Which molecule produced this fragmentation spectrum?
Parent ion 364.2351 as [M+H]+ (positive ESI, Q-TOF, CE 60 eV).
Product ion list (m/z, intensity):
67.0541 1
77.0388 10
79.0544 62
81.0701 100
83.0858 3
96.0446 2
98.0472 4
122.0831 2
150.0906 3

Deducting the [M+H]+ adduct from the precursor gives 364.2351 - 1.0073 = 363.2278 Da.
Elemental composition C18H29N5O3 (+2.2 ppm, RDBE 7), picked from 20 formulas within 10 ppm.
Breaking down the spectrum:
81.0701 C6H9+, loss of C12H21N5O3
79.0544 C6H7+, loss of C12H23N5O3
77.0388 C6H5+, loss of C12H25N5O3
Cleavage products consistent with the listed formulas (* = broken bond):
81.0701 *CCC1(*)CCC1
79.0544 *CCC1(*)CCC1
The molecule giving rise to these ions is C(=O)(N1CCC(N(C)Cc2cc(=O)[nH]c(N)n2)C1)C1(CCOC)CCC1 (C18H29N5O3).
